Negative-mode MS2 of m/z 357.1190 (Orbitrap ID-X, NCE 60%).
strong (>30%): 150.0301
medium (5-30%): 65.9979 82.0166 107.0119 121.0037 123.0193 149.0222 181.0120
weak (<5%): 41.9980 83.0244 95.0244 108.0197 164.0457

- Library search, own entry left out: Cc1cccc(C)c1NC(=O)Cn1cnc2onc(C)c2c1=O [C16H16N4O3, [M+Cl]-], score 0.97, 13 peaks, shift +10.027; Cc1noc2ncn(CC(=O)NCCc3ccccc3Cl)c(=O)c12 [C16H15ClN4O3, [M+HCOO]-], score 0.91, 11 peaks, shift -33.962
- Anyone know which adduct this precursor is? [M+HCOO]-
- What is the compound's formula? C16H16N4O3
- Translate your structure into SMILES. CCc1ccc(NC(=O)Cn2cnc3onc(C)c3c2=O)cc1
- What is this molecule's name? N-(4-ETHYLPHENYL)-2-{3-METHYL-4-OXO-4H,5H-[1,2]OXAZOLO[5,4-D]PYRIMIDIN-5-YL}ACETAMIDE
